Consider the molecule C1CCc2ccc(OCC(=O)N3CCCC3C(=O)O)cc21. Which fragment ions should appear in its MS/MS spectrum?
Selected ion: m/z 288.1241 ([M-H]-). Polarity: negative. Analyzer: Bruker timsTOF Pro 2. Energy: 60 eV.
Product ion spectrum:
BIG PEAKS [>30%]: 131.0505 [C9H7O-] 133.0660 [C9H9O-]
MID-SIZE PEAKS [5-30%]: 103.0558 [C8H7-] 114.0562 [C5H8NO2-] 130.0423 [C9H6O-]
SMALL PEAKS [<5%]: 143.0490 [C10H7O-]
